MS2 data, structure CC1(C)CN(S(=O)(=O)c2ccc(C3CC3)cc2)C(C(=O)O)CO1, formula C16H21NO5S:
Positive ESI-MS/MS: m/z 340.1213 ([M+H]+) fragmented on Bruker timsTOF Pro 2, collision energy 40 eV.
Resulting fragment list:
Intense (> 30 %)	82.0653 [C5H8N+] / 91.0551 [C7H7+] / 114.0921 [C6H12NO+] / 115.0549 [C9H7+] / 117.0709 [C9H9+] / 128.0709 [C6H10NO2+] / 144.0454 / 165.0372 [C9H9OS+]
Moderate (5–30 %)	84.0815 [C5H10N+] / 86.0969 [C5H12N+] / 96.0811 [C6H10N+] / 110.0602 [C6H8NO+] / 116.0500 / 159.0886 [C7H13NO3+] / 181.0333 [C9H9O2S+]
Collision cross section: 172.7
